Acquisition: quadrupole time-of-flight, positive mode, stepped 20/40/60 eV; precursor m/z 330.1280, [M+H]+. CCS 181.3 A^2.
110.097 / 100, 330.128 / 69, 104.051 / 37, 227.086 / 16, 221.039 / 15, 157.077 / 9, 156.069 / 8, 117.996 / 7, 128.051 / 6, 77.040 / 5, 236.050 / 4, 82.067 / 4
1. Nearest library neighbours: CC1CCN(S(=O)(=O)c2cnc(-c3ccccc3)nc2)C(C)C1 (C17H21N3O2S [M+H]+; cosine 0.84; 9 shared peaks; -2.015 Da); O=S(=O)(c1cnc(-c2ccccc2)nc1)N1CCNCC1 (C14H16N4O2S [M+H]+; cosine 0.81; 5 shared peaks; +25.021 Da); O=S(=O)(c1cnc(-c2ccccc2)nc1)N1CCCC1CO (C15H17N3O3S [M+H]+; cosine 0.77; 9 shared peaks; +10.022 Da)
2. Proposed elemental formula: C17H19N3O2S
3. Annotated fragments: 221.039 C10H9N2O2S+, 157.077 C10H9N2+, 110.097 C7H12N+
4. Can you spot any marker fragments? 77.040 = phenyl
5. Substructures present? sulfonamide; benzene ring; piperidine; pyrimidine
6. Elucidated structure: C1CC12CCCN(S(=O)(=O)c1cnc(-c3ccccc3)nc1)C2
